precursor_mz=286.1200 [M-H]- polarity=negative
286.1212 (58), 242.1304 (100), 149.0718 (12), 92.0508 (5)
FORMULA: C15H17N3O3
FRAGMENTS: 242.1304 C14H16N3O-, 149.0718 C8H9N2O-, 92.0508 C6H6N-
SMILES: N(C(=O)Cc1c(C)nn(C)c1C)c1ccc(C(=O)O)cc1
INSTRUMENT: Bruker timsTOF Pro 2
COLLISION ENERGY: 20 eV
CCS: 167.7
